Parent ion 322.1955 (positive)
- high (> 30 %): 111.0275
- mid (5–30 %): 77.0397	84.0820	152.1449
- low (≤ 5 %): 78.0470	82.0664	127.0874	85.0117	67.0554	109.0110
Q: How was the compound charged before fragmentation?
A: [M+H]+
Q: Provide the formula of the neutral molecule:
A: C17H27N3OS
Q: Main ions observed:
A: 152.1449 C10H18N+; 111.0275 C6H7S+; 84.0820 C5H10N+; 78.0470 C6H6+; 77.0397 C6H5+
Q: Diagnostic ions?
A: 84.0820 = tetrahydropyridinium (piperidine type)
Q: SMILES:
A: CC(NC(=O)NC1CCN(C2CCCC2)CC1)c1cccs1
Q: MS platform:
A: Bruker timsTOF Pro 2
Q: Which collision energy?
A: 60 eV
Q: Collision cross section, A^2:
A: 176.8
